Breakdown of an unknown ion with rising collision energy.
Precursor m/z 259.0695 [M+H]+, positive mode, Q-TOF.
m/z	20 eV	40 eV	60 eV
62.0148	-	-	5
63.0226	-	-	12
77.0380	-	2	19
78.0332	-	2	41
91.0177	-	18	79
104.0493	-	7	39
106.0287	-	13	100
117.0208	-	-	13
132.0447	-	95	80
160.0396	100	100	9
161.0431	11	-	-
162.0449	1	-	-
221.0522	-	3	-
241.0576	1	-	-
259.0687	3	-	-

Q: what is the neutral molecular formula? C11H9F3N2O2
What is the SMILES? Cc1nc2c(C(=O)NCC(F)(F)F)cccc2o1
Known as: 2-methyl-N-(2,2,2-trifluoroethyl)-1,3-benzoxazole-4-carboxamide
